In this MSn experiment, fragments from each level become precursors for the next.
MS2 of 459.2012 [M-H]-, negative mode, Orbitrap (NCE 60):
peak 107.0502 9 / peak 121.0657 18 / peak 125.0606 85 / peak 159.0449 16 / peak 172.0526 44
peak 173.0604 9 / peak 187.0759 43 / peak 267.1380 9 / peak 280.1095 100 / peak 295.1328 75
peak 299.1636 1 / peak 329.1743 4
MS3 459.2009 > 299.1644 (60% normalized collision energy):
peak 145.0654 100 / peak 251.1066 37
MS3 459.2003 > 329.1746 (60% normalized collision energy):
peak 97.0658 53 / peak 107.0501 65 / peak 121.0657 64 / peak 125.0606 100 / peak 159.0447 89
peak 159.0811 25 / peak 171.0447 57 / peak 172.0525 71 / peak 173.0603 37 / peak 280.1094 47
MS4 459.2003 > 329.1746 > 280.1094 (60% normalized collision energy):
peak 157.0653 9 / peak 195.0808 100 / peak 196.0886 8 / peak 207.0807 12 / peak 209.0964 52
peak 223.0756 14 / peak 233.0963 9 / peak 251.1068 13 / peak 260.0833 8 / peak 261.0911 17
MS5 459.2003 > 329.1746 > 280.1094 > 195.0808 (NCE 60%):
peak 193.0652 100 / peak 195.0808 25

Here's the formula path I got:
C25H31O8- -(C6H8O5)-> C19H23O3-
C25H31O8- -(C5H6O4)-> C20H25O4- -(C2H9O)-> C18H16O3- -(C4H5O2)-> C14H11O-
- What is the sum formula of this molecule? C25H32O8
- Which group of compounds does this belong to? Steroids and steroid derivatives / Pregnane steroids
- Compound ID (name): Prednisolone hemisuccinate
- Structure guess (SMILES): CC12C=CC(=O)C=C1CCC1C2C(O)CC2(C)C1CCC2(O)C(=O)COC(=O)CCC(=O)O
